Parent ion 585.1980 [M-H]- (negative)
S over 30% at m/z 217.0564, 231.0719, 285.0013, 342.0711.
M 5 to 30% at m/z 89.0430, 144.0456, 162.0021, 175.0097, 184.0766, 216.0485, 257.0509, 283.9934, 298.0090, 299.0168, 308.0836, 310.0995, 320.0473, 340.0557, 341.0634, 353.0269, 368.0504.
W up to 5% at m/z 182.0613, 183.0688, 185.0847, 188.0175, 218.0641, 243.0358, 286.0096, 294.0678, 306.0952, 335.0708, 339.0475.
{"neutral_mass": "586.2057", "formula": "C34H35ClN2O3S", "smiles": "CC(C)(C)Sc1c(CC(C)(C)C(=O)O)n(Cc2ccc(Cl)cc2)c2ccc(OCc3ccc4ccccc4n3)cc12", "name": "Quiflapon", "instrument": "Orbitrap ID-X", "collision_energy": "NCE 60%"}
